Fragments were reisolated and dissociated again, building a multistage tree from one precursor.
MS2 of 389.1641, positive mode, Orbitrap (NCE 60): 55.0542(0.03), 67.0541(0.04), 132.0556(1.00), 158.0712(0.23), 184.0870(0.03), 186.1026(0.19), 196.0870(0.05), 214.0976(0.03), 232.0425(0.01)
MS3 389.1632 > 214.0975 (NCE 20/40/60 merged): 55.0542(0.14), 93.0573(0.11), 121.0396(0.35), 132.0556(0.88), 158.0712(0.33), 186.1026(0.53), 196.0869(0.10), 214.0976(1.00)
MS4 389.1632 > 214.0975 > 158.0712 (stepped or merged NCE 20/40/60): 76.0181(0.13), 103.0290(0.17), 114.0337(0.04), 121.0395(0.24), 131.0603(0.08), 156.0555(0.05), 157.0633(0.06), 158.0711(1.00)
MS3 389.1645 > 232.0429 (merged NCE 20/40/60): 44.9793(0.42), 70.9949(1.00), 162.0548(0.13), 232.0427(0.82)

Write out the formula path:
C19H25N4O3S+ -(C7H13NO2S)-> C12H12N3O+ -(C3H4O)-> C9H8N3+
What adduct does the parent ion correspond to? [M+H]+
Which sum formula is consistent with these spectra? C19H24N4O3S
Structure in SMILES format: c1cc(C#N)cnc1N1CCC(C(=O)N(C2CC2)C2CCS(=O)(=O)C2)CC1
